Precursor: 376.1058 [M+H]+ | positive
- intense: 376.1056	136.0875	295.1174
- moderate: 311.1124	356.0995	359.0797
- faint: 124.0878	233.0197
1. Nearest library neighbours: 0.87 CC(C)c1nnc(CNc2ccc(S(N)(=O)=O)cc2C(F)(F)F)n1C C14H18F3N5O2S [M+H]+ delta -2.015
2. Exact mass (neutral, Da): 375.0977
3. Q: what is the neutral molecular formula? C14H16F3N5O2S
4. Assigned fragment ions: 359.0797 C14H14F3N4O2S+, 356.0995 C14H16F2N5O2S+, 295.1174 C14H14F3N4+
5. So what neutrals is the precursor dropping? H3N (ammonia) to 359.0797; FH (hydrogen fluoride) to 356.0995
6. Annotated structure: Cc1nnc(CNc2ccc(S(N)(=O)=O)cc2C(F)(F)F)n1C1CC1
7. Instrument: Bruker timsTOF Pro 2
8. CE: 20 eV
9. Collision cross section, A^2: 185.6
